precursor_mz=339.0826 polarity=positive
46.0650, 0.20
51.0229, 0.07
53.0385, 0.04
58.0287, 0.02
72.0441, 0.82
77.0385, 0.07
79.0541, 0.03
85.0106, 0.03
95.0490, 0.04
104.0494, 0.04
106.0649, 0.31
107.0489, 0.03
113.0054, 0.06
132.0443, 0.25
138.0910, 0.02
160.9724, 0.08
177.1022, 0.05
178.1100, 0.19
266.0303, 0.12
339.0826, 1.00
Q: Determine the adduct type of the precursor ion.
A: [M+H]+
Q: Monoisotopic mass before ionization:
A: 338.0759
Q: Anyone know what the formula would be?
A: C15H18N2O3S2
Q: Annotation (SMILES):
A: Cc1ccc(S(=O)(=O)Nc2ccc(CC(=O)N(C)C)cc2)s1
Q: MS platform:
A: Orbitrap ID-X, MSn scans merged into one pseudo-MS2
Q: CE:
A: merged NCE 20/30/40/45/60
